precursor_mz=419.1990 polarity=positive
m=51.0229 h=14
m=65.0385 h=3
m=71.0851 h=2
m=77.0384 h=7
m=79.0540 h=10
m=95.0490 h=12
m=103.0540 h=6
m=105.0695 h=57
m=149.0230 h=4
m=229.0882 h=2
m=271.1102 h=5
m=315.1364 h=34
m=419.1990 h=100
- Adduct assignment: [M+H]+
- Candidate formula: C23H23FN6O
- double_bond_equivalents: 15
- Which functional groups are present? benzene ring; morpholine; pyrazole; pyrimidine; aryl fluoride
- Annotation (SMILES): CC(Nc1nc(N2CCOCC2)c2cnn(-c3ccc(F)cc3)c2n1)c1ccccc1
- Instrument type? Orbitrap ID-X, MSn scans merged into one pseudo-MS2
- Which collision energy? stepped or merged NCE 20/40/45/60
